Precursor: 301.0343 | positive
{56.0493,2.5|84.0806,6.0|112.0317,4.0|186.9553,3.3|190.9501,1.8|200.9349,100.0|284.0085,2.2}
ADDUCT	[M+H]+
FORMULA	C12H14BrFN2O
FRAGMENTS	200.9349 C7H3BrFO+; 84.0806 C5H10N+
GROUPS	amide; primary amine; benzene ring; pyrrolidine; aryl fluoride; aryl bromide
SMILES	NCC1CCCN1C(=O)c1ccc(Br)cc1F
INSTRUMENT	Orbitrap ID-X
COLLISION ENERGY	NCE 60
